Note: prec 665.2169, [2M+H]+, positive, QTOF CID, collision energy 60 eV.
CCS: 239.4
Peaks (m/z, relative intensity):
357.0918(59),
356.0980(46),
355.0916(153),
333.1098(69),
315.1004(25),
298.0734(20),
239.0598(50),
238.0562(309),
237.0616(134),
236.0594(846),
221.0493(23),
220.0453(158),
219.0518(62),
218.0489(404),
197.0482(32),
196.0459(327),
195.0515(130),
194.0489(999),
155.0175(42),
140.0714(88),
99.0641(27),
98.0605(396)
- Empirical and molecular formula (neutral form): C16H17ClN4O2
- Structure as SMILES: O=C(CC1CCCC(=O)N1)Nc1ccn(-c2ccccc2Cl)n1
